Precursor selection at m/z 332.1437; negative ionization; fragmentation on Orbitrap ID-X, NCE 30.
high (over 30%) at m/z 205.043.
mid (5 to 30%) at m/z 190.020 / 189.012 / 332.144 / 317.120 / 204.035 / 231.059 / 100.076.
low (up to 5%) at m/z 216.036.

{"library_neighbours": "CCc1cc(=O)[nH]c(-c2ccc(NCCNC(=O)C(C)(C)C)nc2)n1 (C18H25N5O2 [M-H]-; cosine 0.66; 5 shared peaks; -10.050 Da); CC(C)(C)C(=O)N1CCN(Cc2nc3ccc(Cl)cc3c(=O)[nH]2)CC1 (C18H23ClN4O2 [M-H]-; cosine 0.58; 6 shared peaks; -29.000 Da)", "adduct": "[M-H]-", "formula": "C17H23N3O2S", "precursor_ion": "C17H22N3O2S-", "fragments": "317.120 C16H19N3O2S-; 231.059 C12H11N2OS-; 216.036 C11H8N2OS-; 205.043 C10H9N2OS-; 204.035 C10H8N2OS-; 190.020 C9H6N2OS-; 189.012 C9H5N2OS-; 100.076 C5H10NO-", "smiles": "COc1ccc(-c2cnc(SCCNC(=O)C(C)(C)C)[nH]2)cc1"}
